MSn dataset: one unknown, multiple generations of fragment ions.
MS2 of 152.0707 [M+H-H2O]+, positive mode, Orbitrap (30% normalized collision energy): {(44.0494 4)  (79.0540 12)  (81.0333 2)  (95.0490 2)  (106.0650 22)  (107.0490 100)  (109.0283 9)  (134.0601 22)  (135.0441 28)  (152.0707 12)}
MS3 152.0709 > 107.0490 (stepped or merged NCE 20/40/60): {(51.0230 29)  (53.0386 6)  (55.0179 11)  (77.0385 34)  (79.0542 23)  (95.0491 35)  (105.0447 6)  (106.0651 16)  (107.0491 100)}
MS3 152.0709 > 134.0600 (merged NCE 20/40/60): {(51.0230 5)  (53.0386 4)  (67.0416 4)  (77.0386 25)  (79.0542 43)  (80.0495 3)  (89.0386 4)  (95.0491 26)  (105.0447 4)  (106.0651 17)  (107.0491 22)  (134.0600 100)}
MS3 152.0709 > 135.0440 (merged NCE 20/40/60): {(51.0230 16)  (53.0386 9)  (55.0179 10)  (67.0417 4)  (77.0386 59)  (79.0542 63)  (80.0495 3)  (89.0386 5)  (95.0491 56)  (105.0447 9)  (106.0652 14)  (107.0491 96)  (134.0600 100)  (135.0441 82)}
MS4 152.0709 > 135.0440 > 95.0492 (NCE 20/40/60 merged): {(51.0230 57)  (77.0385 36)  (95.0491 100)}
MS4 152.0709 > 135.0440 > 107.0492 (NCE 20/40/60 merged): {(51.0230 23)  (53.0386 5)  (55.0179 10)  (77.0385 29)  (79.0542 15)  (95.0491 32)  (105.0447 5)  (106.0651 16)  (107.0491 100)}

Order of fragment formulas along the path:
C8H10NO2+ -(CH3NO)-> C7H7O+
C8H10NO2+ -(H2O)-> C8H8NO+
C8H10NO2+ -(H3N)-> C8H7O2+ -(C2O)-> C6H7O+
C8H10NO2+ -(H3N)-> C8H7O2+ -(CO)-> C7H7O+
1. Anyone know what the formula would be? C8H11NO3
2. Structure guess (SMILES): NCC(O)c1ccc(O)c(O)c1
3. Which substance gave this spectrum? norepinephrine
4. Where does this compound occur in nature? Vicia faba, Portulaca oleracea, Homo sapiens, Portulaca grandiflora
